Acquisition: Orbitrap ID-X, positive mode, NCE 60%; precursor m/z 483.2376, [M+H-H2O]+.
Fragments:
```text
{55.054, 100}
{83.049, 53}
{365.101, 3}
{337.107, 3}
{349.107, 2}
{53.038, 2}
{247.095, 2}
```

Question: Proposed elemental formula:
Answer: C28H36O8
Question: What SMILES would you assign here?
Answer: O(C)c1c(OC)cc2c(c1OC)-c1c(cc(OC)c(OC)c1OC(=O)C(C)=CC)CC(C)C(C)(O)C2
